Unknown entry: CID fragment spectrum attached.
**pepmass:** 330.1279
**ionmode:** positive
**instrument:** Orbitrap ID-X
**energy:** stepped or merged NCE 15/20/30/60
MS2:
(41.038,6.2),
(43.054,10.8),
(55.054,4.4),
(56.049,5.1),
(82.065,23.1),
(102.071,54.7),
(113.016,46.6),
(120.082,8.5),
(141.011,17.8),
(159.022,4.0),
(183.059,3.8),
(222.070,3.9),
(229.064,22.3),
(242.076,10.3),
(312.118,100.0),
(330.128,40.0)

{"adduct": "[M+H]+", "formula": "C14H20FN3O3S", "smiles": "CC(C)C(=O)Nc1nc(CC(=O)N2CC(F)CC2CO)cs1"}
